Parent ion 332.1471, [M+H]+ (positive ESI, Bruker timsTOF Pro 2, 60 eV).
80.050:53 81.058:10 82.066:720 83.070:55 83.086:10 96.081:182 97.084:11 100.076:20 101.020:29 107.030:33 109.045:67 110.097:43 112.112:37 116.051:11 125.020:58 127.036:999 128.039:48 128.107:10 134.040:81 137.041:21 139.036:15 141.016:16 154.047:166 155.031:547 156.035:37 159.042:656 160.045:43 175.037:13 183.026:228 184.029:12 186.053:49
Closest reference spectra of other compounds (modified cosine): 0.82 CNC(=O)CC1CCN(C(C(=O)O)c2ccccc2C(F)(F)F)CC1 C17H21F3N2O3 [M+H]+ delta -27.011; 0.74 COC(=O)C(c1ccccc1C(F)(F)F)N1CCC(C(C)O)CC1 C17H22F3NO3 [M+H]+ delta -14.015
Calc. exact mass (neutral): 331.1395
Which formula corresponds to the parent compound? C16H20F3NO3
Name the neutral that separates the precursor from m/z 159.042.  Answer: C8H15NO3
Functional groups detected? carboxylic acid; alcohol; tertiary amine; benzene ring; piperidine; trifluoromethyl
In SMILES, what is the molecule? CCC1(O)CCN(C(C(=O)O)c2ccccc2C(F)(F)F)CC1
